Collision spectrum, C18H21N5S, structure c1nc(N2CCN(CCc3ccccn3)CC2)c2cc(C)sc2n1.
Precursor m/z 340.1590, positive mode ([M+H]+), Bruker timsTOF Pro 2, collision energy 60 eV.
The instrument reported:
strong (>30%): 149.0173 [C7H5N2S+] 192.0603 [C9H10N3S+] 218.0757 [C11H12N3S+]
medium (5-30%): 80.0500 [C5H6N+] 82.0654 [C5H8N+] 122.0071 124.0226 165.0489 166.0444 [C7H8N3S+] 178.0454 [C8H8N3S+] 190.0439 [C9H8N3S+] 203.0516 [C10H9N3S+]
weak (<5%): 70.0646 [C4H8N+] 106.0663 [C7H8N+] 139.0344 151.0345 [C7H7N2S+] 188.0283 [C9H6N3S+] 201.0479 [C11H9N2S+] 203.0571 219.0726 [C10H11N4S+]
Collision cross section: 185.1
